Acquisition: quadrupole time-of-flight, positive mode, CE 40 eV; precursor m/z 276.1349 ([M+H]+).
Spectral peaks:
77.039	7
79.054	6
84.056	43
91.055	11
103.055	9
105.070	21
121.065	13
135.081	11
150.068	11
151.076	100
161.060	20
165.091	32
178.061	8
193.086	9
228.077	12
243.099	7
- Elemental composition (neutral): C14H17N3O3
- Resolved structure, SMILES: COc1cc(CCC(=O)Nc2cc[nH]n2)cc(OC)c1
